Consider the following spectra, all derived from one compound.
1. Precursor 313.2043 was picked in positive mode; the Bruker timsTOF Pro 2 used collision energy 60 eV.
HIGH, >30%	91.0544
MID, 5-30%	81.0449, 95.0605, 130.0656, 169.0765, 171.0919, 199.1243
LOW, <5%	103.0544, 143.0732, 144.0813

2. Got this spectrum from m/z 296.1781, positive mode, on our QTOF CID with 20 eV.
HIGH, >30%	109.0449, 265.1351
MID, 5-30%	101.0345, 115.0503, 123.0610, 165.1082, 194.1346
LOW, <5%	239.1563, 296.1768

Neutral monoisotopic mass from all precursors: 295.1705 from 313.2043 as [M+NH4]+, 295.1708 from 296.1781 as [M+H]+.
Question: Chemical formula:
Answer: C15H22FN3O2
Question: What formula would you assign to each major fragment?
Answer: from the [M+H]+ precursor, 265.1351 C14H18FN2O2+; 165.1082 C11H14F+; 123.0610 C8H8F+; 109.0449 C7H6F+; 101.0345 C3H5N2O2+
Question: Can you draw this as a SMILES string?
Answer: CNC(=O)NC(=O)CNC(Cc1ccc(F)cc1)C(C)C
